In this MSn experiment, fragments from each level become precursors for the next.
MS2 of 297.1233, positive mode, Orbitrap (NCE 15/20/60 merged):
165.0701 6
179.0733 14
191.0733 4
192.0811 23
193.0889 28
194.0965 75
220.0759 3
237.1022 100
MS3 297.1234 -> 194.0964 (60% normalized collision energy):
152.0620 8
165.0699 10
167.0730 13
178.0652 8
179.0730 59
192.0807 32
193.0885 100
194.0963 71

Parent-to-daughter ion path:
C17H17N2O3+ -(C3H5NO3)-> C14H12N+
Adduct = [M+H]+
Formula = C17H16N2O3
Class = Benzazepines / Dibenzazepines
Name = Eslicarbazepine acetate
Smiles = CC(=O)OC1Cc2ccccc2N(C(N)=O)c2ccccc21
